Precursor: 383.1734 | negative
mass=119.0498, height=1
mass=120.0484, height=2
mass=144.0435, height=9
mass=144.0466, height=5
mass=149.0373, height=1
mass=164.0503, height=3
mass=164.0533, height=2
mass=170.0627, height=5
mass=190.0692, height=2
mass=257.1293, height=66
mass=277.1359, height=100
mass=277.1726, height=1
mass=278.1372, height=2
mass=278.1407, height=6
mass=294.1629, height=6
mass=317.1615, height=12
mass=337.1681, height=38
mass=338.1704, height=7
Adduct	[M+HCOO]-
Neutral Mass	338.1754
Formula	C16H23FN4O3
Neutral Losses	CH2O2 (formic acid from the adduct) to 337.1681
Groups	amide, tertiary amine, urea, benzene ring, morpholine, aryl fluoride
Smiles	NC(=O)NC(CC(=O)NCCN1CCOCC1)c1ccccc1F
Instrument	Bruker timsTOF Pro 2
Collision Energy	20/40/60 eV combined
Ccs	188.5
